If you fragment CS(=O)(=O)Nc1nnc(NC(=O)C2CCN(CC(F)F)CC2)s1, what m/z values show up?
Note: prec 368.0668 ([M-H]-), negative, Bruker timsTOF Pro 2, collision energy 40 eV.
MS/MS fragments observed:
mz,intensity
115.008,100
290.091,82
216.096,43
192.986,17
118.991,9
114.000,5
129.023,4
72.987,4
140.987,2
87.974,2
